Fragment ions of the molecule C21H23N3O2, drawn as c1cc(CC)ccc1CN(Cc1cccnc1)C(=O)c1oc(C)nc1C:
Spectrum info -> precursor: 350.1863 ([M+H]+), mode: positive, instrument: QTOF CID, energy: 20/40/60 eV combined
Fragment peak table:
91.055 (121), 93.058 (89), 94.065 (342), 107.061 (86), 119.086 (266), 120.082 (92), 257.129 (58), 350.187 (999)
